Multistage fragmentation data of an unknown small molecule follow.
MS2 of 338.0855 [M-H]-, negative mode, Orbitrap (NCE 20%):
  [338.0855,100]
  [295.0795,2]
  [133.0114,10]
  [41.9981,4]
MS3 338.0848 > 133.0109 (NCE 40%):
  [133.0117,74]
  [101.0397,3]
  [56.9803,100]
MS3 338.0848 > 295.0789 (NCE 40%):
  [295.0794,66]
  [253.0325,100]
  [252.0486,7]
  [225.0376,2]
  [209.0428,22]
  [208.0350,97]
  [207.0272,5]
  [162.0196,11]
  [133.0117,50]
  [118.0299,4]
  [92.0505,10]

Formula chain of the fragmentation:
C19H16NO3S- -(C11H11NO3)-> C8H5S-
C19H16NO3S- -(CHNO)-> C18H15O2S-
{"formula": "C19H17NO3S", "smiles": "CCCOC(=O)c1ccc(NC(=O)c2csc3ccccc23)cc1", "name": "propyl 4-[(1-benzothien-3-ylcarbonyl)amino]benzoate"}
